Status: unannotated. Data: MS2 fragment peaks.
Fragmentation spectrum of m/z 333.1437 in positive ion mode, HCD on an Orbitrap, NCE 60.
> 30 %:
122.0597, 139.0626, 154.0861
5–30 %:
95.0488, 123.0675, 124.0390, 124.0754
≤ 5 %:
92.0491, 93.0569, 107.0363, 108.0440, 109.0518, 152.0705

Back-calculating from [M+H]+, 333.1437 - 1.0073 yields a neutral mass of 332.1364 Da.
Candidate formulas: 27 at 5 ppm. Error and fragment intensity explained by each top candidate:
C12H21ClN6O3 +0.2 ppm, 100%
C11H21N6O4P +0.7 ppm, 100%
C10H17FN8O4 +2.2 ppm, 100%
C17H20N2O5 -2.4 ppm, 100%
C10H20N8O3S -4.5 ppm, 100%
Coverage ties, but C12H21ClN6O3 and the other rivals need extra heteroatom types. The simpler C17H20N2O5 is right (-2.4 ppm; RDBE 9).
Explaining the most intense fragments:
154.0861 C8H12NO2+, loss of C9H9NO3
139.0626 C7H9NO2+, loss of C10H12NO3
124.0754 C7H10NO+, loss of C10H11NO4
123.0675 C7H9NO+, loss of C10H12NO4
122.0597 C7H8NO+, loss of C10H13NO4
95.0488 C6H7O+, loss of C11H14N2O4
93.0569 C6H7N+, loss of C11H14NO5
Which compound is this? 1,3-bis(2,4-dimethoxyphenyl)urea, C17H20N2O5, SMILES COc1ccc(NC(=O)Nc2ccc(OC)cc2OC)c(OC)c1.
So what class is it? Benzenoids > Benzene and substituted derivatives
